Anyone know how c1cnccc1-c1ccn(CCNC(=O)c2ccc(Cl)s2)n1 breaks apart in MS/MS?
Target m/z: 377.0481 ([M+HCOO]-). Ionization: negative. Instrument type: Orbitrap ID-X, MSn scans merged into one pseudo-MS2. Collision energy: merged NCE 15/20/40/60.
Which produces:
**LARGE (over 30%)** 80.9803, 116.9570, 144.0565, 331.0421
**MEDIUM (5 to 30%)** 116.0506, 213.0777
**SMALL (up to 5%)** 41.9983
